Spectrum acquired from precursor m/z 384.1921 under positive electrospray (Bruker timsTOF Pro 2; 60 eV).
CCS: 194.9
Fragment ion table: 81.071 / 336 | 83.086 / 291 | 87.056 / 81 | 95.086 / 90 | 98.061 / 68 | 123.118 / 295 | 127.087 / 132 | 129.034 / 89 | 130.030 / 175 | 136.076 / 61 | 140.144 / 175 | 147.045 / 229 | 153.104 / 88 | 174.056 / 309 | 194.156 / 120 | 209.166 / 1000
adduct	[M+H]+
formula	C21H25N3O4
smiles	O=C1N(CCN2C(=O)c3ccccc3C2=O)C(=O)NC12CC(C)CC(C)(C)C2
